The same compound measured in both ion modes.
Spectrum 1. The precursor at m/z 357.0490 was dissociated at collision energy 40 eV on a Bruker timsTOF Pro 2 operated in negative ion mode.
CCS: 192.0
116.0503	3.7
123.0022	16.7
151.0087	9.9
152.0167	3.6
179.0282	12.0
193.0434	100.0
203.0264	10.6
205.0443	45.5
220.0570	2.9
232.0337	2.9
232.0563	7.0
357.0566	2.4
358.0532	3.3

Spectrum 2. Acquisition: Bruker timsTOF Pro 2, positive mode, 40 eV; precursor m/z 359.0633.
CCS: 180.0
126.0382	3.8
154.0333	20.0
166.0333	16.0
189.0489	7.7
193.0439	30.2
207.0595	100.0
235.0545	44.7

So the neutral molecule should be 358.0563 from 357.0490 as [M-H]-, 358.0560 from 359.0633 as [M+H]+.
1. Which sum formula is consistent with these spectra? C16H14N4O2S2
2. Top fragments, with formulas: from the [M-H]- precursor, 205.0443 C10H9N2OS-; 193.0434 C9H9N2OS-; 179.0282 C8H7N2OS-; 123.0022 C5H3N2S-
3. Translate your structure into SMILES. Cc1sc2[nH]c(CCc3nc(-c4ccsc4)no3)nc(=O)c2c1C
